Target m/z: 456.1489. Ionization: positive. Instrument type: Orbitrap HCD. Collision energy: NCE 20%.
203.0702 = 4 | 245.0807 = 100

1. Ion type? [M+H]+
2. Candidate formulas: C17H28ClF5NO3P (+0.2 ppm), C11H22ClF4N9O4 (-0.7 ppm), C24H25NO6S (+3.0 ppm); 128 CHNOPSFCl formulas within 5 ppm
3. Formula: C24H25NO6S
4. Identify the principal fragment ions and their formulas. 245.0807 C14H13O4+, 203.0702 C12H11O3+
5. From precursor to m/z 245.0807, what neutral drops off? C10H13NO2S
6. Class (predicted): Carboxylic acids and derivatives
7. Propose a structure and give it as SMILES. Cc1c(CCC(=O)NC(CSCc2ccccc2)C(=O)O)c(=O)oc2c(C)c(O)ccc12
8. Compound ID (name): EiM07-29140
